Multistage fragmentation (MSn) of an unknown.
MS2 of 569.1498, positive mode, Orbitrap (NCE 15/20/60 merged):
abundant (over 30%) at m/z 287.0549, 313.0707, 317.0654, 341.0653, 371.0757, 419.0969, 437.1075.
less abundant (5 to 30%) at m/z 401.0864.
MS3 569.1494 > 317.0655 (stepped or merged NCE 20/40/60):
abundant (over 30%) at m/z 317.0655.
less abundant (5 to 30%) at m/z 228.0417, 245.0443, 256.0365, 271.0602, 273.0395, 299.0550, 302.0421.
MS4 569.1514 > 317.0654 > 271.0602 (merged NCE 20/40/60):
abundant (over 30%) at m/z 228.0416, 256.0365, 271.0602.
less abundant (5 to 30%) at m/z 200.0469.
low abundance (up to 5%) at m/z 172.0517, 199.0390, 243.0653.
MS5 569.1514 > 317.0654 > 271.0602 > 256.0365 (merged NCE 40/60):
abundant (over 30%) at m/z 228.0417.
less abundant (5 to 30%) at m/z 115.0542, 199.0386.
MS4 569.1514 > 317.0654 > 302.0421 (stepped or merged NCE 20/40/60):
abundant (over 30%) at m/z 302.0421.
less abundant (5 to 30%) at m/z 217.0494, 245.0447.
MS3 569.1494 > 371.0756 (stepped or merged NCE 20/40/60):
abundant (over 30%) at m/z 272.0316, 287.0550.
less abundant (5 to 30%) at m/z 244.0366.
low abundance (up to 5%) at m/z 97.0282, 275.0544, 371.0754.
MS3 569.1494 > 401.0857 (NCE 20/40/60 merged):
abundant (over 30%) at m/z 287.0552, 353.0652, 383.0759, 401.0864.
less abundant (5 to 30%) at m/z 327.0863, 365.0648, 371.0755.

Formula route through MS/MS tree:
C25H29O15+ -(C9H16O8)-> C16H13O7+ -(CH2O2)-> C15H11O5+ -(CH3)-> C14H8O5+
C25H29O15+ -(C9H16O8)-> C16H13O7+ -(CH3)-> C15H10O7+
C25H29O15+ -(C6H14O7)-> C19H15O8+
C25H29O15+ -(C5H12O6)-> C20H17O9+
1. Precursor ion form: [M+H]+
2. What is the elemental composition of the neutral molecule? C25H28O15
3. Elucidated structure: COc1cc2c(=O)c3c(O)c(C4OC(CO)C(O)C(O)C4OC4OCC(O)(CO)C4O)c(O)cc3oc2cc1O
4. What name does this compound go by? Polygalaxanthone XI
5. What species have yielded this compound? Polygala tenuifolia
